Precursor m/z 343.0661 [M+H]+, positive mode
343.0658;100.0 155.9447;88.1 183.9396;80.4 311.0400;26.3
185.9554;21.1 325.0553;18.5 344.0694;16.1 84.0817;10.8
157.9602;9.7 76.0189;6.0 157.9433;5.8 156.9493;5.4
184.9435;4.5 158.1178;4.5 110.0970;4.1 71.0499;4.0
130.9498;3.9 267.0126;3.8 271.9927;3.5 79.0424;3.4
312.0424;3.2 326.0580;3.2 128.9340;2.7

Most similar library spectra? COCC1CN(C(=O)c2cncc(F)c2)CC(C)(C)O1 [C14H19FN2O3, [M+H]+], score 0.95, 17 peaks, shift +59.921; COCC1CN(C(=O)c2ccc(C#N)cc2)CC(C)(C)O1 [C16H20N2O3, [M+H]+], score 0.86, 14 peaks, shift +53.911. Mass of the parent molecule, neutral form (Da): 342.0579. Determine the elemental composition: C14H19BrN2O3. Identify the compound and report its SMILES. COCC1CN(C(=O)c2cncc(Br)c2)CC(C)(C)O1. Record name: 4-(5-bromopyridine-3-carbonyl)-6-(methoxymethyl)-2,2-dimethylmorpholine. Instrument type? Bruker timsTOF Pro 2. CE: stepped 20/40/60 eV. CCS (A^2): 176.5.
